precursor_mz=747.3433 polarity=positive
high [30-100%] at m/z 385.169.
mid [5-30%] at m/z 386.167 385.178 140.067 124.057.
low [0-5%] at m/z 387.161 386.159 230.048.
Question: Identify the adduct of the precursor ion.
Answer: [2M+Na]+
Question: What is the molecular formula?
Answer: C18H26N4O2S
Question: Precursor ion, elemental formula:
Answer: C36H52N8NaO4S2+
Question: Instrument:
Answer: Bruker timsTOF Pro 2
Question: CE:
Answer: 60 eV
Question: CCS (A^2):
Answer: 261.6
